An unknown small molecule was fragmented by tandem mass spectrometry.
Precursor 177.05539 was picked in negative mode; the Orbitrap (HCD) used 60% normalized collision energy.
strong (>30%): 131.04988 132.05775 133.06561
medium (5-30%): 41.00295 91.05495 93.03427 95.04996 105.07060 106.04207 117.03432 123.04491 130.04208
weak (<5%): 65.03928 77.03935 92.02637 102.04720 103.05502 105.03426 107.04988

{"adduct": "[M-H]-", "formula": "C10H10O3", "smiles": "CCC1OC(=O)c2cc(O)ccc21", "name": "3-ethyl-6-hydroxyphthalide"}
